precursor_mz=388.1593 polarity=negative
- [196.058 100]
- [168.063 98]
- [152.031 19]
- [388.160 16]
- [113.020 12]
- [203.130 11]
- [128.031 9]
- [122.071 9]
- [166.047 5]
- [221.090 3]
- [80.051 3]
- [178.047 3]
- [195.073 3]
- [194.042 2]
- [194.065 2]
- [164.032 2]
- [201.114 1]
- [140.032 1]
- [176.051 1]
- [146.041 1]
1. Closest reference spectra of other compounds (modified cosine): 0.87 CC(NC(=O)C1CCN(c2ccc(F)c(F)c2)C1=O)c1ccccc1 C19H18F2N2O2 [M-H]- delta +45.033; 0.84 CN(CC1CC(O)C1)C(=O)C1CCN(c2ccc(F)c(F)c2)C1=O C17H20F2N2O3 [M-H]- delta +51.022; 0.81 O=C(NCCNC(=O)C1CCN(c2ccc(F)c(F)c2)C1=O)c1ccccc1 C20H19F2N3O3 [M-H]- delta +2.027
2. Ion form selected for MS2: [M-H]-
3. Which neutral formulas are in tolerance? C19H21F2N5O2 (+0.6 ppm), C15H33Cl2N3O2S (-1.2 ppm), C16H28ClN5O2S (+3.5 ppm), C22H20FN5O (+3.6 ppm), C13H24ClN9O3 (-6.4 ppm); 87 CHNOPSFCl formulas within 10 ppm
4. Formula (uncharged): C19H21F2N5O2
5. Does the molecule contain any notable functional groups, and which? amide; lactam; benzene ring; aryl fluoride
6. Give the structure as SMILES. Fc1cc(N2CCC(C(=O)NC(C)c3nnc4n3CCCC4)C2=O)ccc1F
7. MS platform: Bruker timsTOF Pro 2
8. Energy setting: 40 eV
9. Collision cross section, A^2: 194.9
